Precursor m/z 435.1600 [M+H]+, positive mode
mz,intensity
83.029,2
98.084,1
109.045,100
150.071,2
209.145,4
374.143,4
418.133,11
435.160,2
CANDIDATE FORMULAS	C21H24ClFN4O3 (+1.4 ppm), C16H29F3N2O4S2 (+1.5 ppm), C17H26N2O11 (-2.2 ppm), C18H28Cl2F4N2O (+2.9 ppm), C17H22F4N6OS (+3.5 ppm); 105 CHNOPSFCl formulas within 5 ppm
FORMULA	C21H24ClFN4O3
DIAGNOSTIC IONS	109.045 = fluorobenzyl
CLASS	Benzenoids > Benzene and substituted derivatives > N-phenylureas
GROUPS	amide, tertiary amine, urea, benzene ring, piperazine, aryl fluoride, aryl chloride
SMILES	CC1CN(Cc2ccc(F)cc2)CCN1C(=O)COc1ccc(Cl)cc1NC(N)=O
INSTRUMENT	Orbitrap ID-X
COLLISION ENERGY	NCE 15/20/60 merged
